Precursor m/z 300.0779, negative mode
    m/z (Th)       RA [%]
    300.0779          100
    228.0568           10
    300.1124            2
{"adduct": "[M-H]-", "formula": "C15H12FN3O3", "precursor_ion": "C15H11FN3O3-", "smiles": "c1(-c2ccc(F)cc2)cn2cc(C(=O)OCC)nc2c(=O)[nH]1", "instrument": "Orbitrap ID-X", "collision_energy": "NCE 20%"}
